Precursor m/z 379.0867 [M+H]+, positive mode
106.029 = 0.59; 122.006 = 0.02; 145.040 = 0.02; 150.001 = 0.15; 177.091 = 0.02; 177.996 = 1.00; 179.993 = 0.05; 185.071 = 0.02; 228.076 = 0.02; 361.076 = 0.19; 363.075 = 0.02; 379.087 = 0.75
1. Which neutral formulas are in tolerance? C19H14N4O3S (+2.0 ppm), C15H20ClFN2O4S (-5.8 ppm), C15H16F2O9 (+8.4 ppm); 165 CHNOPSFCl formulas within 10 ppm
2. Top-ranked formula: C19H14N4O3S
3. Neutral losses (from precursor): H2O (water) to 361.076
4. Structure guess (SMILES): Cc1cc(=O)[nH]c(-c2cccc(NC(=O)c3csc(-c4ccco4)n3)c2)n1
5. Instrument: Bruker timsTOF Pro 2
6. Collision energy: 20/40/60 eV combined
7. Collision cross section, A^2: 195.5
